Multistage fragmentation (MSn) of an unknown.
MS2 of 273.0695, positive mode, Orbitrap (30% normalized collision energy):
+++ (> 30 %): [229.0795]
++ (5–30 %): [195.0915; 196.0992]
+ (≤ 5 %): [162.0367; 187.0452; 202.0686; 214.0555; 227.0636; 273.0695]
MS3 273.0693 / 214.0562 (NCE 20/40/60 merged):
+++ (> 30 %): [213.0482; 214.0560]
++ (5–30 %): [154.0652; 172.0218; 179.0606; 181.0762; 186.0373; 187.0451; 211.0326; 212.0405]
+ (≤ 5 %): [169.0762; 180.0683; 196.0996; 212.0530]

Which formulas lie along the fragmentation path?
C14H13N2O2S+, minus C2H3O2 gives C12H10N2S+
{"adduct": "[M+H]+", "formula": "C14H12N2O2S", "smiles": "Cc1cc(C)c2c(-n3cccc3)c(C(=O)O)sc2n1"}
